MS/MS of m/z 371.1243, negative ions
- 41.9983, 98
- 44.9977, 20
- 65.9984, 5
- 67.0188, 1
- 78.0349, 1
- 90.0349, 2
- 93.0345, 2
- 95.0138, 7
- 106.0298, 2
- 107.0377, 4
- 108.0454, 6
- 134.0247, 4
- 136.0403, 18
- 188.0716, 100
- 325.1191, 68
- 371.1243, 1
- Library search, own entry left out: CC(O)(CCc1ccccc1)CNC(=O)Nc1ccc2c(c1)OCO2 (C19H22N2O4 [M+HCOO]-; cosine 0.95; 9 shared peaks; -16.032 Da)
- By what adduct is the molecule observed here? [M+HCOO]-
- Possible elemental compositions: C14H22F3O3P (+0.7 ppm), C18H18N2O4 (-1.7 ppm), C8H19ClF4N6O (+4.9 ppm); 27 CHNOPSFCl formulas within 5 ppm
- Empirical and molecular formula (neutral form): C18H18N2O4
- Losses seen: CH2O2 (formic acid from the adduct) to 325.1191
- Proposed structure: O=C(NCC1(O)CCc2ccccc21)Nc1ccc2c(c1)OCO2
- Instrument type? Orbitrap ID-X, MSn scans merged into one pseudo-MS2
- Which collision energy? stepped or merged NCE 15/20/40/60
